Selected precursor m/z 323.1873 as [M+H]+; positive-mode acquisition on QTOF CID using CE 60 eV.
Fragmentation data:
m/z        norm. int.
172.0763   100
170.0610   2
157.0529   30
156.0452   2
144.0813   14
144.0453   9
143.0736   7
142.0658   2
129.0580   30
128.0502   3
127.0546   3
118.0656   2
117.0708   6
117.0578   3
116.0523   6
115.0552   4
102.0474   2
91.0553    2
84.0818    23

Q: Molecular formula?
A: C19H22N4O
Q: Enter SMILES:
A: CCc1cccc2c(C(=O)N3CCCC(n4ccnc4)C3)c[nH]c12
